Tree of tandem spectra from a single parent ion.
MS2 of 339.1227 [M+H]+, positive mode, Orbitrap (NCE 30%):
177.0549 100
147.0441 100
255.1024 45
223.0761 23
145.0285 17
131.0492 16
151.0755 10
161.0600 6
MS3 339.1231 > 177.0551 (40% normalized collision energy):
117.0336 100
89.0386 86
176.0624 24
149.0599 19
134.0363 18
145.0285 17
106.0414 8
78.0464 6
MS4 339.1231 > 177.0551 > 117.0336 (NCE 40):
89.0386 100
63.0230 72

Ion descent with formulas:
C20H19O5+ -(C10H10O2)-> C10H9O3+ -(C2H4O2)-> C8H5O+
formula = C20H18O5
smiles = Oc1ccc(C=CC(=O)CC(=O)C=Cc2ccc(O)c(OC)c2)cc1
name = Demethoxycurcumin
main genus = Curcuma
